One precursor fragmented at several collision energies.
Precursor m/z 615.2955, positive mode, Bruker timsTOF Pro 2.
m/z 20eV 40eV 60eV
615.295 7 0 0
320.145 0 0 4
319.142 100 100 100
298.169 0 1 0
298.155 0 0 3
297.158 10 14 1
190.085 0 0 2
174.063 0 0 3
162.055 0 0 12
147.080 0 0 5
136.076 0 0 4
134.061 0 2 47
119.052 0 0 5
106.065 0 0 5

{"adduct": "[2M+Na]+", "fragments": "319.142 C18H20N2NaO2+; 162.055 C9H8NO2+; 134.061 C8H8NO+", "formula": "C18H20N2O2", "smiles": "O=C(c1cc[nH]c1C1CC1)N1CCC(Oc2ccccc2)C1"}
